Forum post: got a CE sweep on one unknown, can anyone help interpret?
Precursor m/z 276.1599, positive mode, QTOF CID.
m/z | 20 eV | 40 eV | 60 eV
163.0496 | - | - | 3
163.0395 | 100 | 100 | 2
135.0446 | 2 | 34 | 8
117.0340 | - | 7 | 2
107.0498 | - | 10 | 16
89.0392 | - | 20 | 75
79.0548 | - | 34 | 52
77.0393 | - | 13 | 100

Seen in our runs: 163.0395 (C9H7O3+) tops the low-energy scan, 77.0393 (C6H5+) tops the high-energy scan.
adduct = [M+H]+
fragments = 163.0395 C9H7O3+, 135.0446 C8H7O2+, 107.0498 C7H7O+, 89.0392 C7H5+, 79.0548 C6H7+, 77.0393 C6H5+
formula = C16H21NO3
smiles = CC(C)CC1(NC(=O)c2cccc(CC(=O)O)c2)CC1
